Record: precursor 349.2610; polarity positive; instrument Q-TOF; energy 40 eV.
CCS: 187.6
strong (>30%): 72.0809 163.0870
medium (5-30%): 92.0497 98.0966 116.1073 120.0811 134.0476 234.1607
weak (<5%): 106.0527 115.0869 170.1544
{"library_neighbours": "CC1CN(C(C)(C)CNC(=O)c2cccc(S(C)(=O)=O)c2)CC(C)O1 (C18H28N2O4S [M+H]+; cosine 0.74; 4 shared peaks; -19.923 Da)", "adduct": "[M+H]+", "formula": "C19H32N4O2", "fragments": "234.1607 C13H20N3O+; 163.0870 C9H11N2O+; 134.0476 C7H6N2O+; 120.0811 C8H10N+; 72.0809 C4H10N+", "smiles": "CCC(NC(=O)NCC(C)(C)N1CC(C)OC(C)C1)c1ccncc1"}
